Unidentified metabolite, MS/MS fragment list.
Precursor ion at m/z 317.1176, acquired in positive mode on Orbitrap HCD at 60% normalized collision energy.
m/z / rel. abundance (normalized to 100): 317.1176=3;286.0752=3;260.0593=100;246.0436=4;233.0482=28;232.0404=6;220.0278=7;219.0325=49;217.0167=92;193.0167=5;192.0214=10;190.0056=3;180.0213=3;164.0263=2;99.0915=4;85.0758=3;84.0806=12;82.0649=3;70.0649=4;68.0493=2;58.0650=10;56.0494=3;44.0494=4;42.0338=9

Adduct [M+H]+ -> M = 317.1176 - 1.0073 = 316.1103 Da
Mass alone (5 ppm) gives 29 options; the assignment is C16H17ClN4O, error +3.9 ppm, RDBE 10.
Key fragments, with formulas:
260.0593 C13H11ClN3O+, loss of C3H7N
219.0325 C11H8ClN2O+, loss of C5H10N2
217.0167 C11H6ClN2O+, loss of C5H12N2
84.0806 C5H10N+, loss of C11H8ClN3O
58.0650 C3H8N+, loss of C13H10ClN3O
Likely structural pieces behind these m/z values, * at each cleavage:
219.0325 *c1nc(C)nc2c1oc1ccc(Cl)cc12
217.0167 *c1nc(C)nc2c1oc1ccc(Cl)cc12
84.0806 *CCN(C)CC*
The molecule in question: H4 Receptor antagonist 1 (C16H17ClN4O), SMILES Cc1nc(N2CCN(C)CC2)c2oc3ccc(Cl)cc3c2n1.
